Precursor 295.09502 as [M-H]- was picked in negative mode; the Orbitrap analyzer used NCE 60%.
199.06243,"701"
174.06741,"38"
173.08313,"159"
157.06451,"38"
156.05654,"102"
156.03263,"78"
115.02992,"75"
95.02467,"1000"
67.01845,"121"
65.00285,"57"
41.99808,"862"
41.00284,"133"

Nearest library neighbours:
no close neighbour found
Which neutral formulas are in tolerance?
C14H12N6O2 (+0.4 ppm), C11H21FN2O2S2 (-1.9 ppm), C13H22ClFO2S (+3.3 ppm), C13H25ClOS2 (-4.2 ppm), C13H16N2O6 (+4.9 ppm); 24 CHNOPSFCl formulas within 5 ppm
Chemical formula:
C14H12N6O2
Formula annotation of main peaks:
199.06243 C10H7N4O-; 173.08313 C9H9N4-; 157.06451 C9H7N3-; 156.05654 C9H6N3-; 95.02467 C4H3N2O-; 41.99808 CNO-
Single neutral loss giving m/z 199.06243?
C4H4N2O
Sum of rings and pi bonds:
12
Functional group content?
amide, benzene ring
Putative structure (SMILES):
Cc1nc(-c2cccc(NC(=O)c3ccc(=O)[nH]n3)c2)n[nH]1
